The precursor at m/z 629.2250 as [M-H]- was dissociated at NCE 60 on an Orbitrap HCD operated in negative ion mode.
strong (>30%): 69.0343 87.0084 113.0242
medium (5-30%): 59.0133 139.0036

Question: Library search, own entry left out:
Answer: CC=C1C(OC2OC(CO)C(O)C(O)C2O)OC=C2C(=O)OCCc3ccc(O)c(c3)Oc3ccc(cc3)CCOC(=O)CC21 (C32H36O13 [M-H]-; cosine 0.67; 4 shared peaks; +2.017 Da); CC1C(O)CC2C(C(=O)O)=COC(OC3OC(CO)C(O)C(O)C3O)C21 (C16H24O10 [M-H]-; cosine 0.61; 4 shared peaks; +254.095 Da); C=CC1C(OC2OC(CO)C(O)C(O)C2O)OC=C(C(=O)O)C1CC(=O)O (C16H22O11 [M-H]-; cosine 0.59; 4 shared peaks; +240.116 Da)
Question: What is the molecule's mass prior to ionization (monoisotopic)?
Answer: 630.2312
Question: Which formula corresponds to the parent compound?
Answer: C32H38O13
Question: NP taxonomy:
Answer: Terpenoids > Monoterpenoids
Question: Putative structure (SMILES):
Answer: CC=C1C(OC2OC(CO)C(O)C(O)C2O)OC=C(C(=O)OCCc2ccc(O)cc2)C1CC(=O)OCCc1ccc(O)cc1
